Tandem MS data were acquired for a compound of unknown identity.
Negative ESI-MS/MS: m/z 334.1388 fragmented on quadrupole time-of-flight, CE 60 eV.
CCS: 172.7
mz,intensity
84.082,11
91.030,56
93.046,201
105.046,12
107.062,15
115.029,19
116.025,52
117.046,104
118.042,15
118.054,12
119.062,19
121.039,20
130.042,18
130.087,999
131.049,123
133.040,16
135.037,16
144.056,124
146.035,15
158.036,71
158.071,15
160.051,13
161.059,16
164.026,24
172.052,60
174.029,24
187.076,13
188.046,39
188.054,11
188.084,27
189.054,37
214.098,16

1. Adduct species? [M-H]-
2. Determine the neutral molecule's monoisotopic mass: 335.1457
3. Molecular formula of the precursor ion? C14H19F3N3O3-
4. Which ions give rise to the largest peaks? 189.054 C9H8F3O-, 188.046 C9H6N3O2-, 172.052 C9H6N3O-, 130.087 C6H12NO2-, 117.046 C7H5N2-, 93.046 C5H5N2-, 91.030 C5H3N2-
5. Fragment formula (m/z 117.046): C7H5N2-
6. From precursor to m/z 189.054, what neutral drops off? C5H11N3O2
7. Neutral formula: C14H20F3N3O3
8. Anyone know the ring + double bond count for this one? 5
9. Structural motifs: carboxylic acid; amide; imidazole; trifluoromethyl
10. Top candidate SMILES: CC(C)CC(NC(=O)CC(c1nccn1C)C(F)(F)F)C(=O)O
11. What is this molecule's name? (2S)-4-methyl-2-[4,4,4-trifluoro-3-(1-methyl-1H-imidazol-2-yl)butanamido]pentanoic acid
